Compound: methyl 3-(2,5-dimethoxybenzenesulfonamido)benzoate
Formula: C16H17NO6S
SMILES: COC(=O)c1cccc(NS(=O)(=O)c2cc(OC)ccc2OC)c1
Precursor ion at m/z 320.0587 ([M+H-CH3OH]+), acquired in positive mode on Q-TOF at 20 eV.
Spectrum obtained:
strong (>30%): 320.0594 241.0735 153.0553 125.0603
medium (5-30%): 290.0480 240.1019 225.0788 212.1075
